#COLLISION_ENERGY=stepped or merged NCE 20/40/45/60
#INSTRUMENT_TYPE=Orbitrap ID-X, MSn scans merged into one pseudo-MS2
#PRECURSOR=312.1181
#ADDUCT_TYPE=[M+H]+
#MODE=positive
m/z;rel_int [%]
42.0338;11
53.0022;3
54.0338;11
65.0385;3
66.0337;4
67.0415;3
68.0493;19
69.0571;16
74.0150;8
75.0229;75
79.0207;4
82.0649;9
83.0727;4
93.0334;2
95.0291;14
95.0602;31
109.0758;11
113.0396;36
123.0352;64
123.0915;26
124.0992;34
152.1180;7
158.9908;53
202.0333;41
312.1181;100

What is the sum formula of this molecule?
C14H18FN3O2S
Formula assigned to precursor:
C14H19FN3O2S+
Precursor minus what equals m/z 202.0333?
C6H10N2
Candidate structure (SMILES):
CCn1cc(CN(C)S(=O)(=O)c2ccc(F)cc2)c(C)n1
